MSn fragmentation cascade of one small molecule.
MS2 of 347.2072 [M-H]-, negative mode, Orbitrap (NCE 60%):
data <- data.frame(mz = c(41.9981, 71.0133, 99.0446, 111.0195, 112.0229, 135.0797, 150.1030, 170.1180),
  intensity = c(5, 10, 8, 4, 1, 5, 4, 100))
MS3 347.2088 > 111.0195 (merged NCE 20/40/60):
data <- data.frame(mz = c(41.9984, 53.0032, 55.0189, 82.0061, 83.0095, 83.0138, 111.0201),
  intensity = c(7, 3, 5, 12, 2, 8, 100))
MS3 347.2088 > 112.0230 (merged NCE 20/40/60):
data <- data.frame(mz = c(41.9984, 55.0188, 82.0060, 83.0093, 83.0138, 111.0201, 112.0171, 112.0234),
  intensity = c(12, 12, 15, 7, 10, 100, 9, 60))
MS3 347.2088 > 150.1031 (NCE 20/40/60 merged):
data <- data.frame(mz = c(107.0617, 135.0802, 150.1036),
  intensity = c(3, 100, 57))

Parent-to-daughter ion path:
C18H27N4O3- -(C10H15NO3)-> C8H12N3-
FORMULA	C18H28N4O3
SMILES	Cc1ccc(NC(=O)NC(C)C2CC(C(=O)O)C2(C)C)c(N(C)C)n1
